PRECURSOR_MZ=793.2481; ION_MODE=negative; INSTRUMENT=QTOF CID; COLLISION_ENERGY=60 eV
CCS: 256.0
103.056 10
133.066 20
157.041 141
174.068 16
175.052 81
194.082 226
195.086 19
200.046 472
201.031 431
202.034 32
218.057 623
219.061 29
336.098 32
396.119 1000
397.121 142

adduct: [2M-H]-
formula: C20H19N3O6
fragments: 396.119 C20H18N3O6-, 218.057 C10H8N3O3-, 200.046 C10H6N3O2-
smiles: COc1cccc(C(CC(=O)O)NC(=O)Cn2c(=O)[nH]c3ccccc3c2=O)c1
